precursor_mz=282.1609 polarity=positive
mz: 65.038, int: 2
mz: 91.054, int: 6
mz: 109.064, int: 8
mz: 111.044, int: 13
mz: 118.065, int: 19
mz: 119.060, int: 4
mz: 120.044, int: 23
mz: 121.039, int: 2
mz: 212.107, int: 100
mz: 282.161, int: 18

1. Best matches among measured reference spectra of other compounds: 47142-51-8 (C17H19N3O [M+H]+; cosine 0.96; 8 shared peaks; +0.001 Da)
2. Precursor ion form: [M+H]+
3. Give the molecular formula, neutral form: C17H19N3O
4. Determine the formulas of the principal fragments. 212.107 C14H14NO+, 120.044 C7H6NO+, 119.060 C7H7N2+, 118.065 C8H8N+, 91.054 C7H7+
5. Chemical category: Amines
6. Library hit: phentolamine
7. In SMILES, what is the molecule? N1CCN=C1CN(c1ccc(C)cc1)c1cccc(O)c1
8. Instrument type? Orbitrap ID-X
9. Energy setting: stepped or merged NCE 20/30/60
